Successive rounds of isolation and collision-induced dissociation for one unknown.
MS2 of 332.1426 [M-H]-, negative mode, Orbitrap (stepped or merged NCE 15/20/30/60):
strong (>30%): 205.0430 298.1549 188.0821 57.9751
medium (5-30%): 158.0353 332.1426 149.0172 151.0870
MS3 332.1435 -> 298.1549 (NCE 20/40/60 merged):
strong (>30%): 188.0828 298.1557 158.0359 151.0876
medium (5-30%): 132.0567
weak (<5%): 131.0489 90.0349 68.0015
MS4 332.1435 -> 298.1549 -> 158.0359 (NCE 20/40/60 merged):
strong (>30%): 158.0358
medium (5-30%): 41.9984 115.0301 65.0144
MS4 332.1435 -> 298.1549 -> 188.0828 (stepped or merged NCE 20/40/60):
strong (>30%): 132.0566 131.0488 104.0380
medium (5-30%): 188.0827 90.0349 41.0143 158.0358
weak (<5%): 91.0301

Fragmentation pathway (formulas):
C17H22N3O2S- -(H2S)-> C17H20N3O2-
{"formula": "C17H23N3O2S", "smiles": "c1(NC(=S)NC(=O)C2CCCCC2)cccc(NC(=O)CC)c1", "name": "N-{[3-(propanoylamino)phenyl]carbamothioyl}cyclohexanecarboxamide"}
